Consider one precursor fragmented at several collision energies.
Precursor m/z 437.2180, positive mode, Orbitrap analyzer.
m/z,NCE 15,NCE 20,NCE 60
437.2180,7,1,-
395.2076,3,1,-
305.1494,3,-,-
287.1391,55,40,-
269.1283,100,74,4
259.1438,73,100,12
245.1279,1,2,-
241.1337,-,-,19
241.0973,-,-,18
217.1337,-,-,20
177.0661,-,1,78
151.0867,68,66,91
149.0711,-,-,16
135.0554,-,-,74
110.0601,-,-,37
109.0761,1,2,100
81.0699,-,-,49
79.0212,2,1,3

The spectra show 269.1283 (C16H17N2O2+) as the strongest signal at low energy, with 109.0761 (C6H9N2+) taking its place at high energy.
{"adduct": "[M+H]+", "formula": "C24H28N4O4", "name": "N,N'-bis[3-(acetylamino)phenyl]cyclohexane-1,4-dicarboxamide", "smiles": "CC(=O)Nc1cccc(NC(=O)C2CCC(C(=O)Nc3cccc(NC(C)=O)c3)CC2)c1"}
